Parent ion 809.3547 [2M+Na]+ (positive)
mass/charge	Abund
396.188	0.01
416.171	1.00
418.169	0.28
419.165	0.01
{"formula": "C20H28ClN3O3", "fragments": "416.171 C20H28ClN3NaO3+", "instrument": "Bruker timsTOF Pro 2", "collision_energy": "40 eV", "ccs": "276.9"}
